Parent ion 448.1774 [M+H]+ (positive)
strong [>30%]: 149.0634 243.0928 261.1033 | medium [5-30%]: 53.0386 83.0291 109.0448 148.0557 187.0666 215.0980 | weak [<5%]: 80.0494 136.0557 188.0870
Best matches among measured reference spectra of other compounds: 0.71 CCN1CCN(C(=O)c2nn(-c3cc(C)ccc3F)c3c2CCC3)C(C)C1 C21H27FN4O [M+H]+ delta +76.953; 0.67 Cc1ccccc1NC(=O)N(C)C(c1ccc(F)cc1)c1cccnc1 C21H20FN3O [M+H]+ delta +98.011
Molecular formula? C24H22FN5O3
Major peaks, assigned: 243.0928 C14H12FN2O+, 215.0980 C13H12FN2+, 187.0666 C11H8FN2+, 109.0448 C7H6F+
Suggested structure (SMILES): Cc1ccc(-n2nc(C(=O)Nc3cccc(C4(C)NC(=O)NC4=O)c3)c3c2CCC3)c(F)c1
MS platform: Orbitrap ID-X, MSn scans merged into one pseudo-MS2
Collision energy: stepped or merged NCE 20/30/40/60
